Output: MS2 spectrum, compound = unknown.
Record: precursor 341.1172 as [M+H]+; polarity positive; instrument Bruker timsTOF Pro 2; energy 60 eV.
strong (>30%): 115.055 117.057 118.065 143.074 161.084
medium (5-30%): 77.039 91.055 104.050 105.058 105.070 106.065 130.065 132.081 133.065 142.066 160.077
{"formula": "C15H20N2O5S", "name": "2-(N-propyl-2-oxo-2,3,4,5-tetrahydro-1H-1-benzazepine-7-sulfonamido)acetic acid", "smiles": "CCCN(CC(=O)O)S(=O)(=O)c1ccc2c(c1)CCCC(=O)N2"}
